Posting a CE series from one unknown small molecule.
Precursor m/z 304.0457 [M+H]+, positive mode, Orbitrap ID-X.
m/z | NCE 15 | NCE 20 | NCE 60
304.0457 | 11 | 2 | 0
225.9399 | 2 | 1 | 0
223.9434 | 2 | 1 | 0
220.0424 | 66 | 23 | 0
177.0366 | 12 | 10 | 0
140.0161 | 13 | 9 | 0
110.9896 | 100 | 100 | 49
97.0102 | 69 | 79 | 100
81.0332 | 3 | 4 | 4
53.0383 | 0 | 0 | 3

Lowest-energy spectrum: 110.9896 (C5H3OS+) on top. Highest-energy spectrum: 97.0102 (C5H5S+) on top.
fragments	220.0424 C11H10NO2S+; 177.0366 C10H9OS+; 140.0161 C6H6NOS+; 110.9896 C5H3OS+; 97.0102 C5H5S+
formula	C15H13NO2S2
smiles	O=C(c1ccsc1)N(Cc1ccoc1)Cc1cccs1
